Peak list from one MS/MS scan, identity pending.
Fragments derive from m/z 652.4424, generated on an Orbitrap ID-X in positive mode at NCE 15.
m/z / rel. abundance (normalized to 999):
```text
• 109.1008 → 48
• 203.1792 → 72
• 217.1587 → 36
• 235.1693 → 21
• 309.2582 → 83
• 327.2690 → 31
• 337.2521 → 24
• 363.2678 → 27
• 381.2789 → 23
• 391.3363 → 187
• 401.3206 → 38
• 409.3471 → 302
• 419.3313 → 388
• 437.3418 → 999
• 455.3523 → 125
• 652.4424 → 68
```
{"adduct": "[M+NH4]+", "neutral_mass": "634.4081", "precursor_ion": "C36H62NO9+", "fragments": "437.3418 C30H45O2+, 419.3313 C30H43O+, 409.3471 C29H45O+", "formula": "C36H58O9", "rdbe": "8", "class": "Steroids and steroid derivatives / Cucurbitacins", "np_class": "Terpenoids > Triterpenoids", "groups": "aldehyde; alcohol; glycoside; steroid-type tetracycle", "smiles": "CC(CC=CC(C)(C)O)C1CCC2(C)C3C(OC4OC(CO)C(O)C(O)C4O)C=C4C(CCC(O)C4(C)C)C3(C=O)CCC12C", "name": "Momordicoside L"}
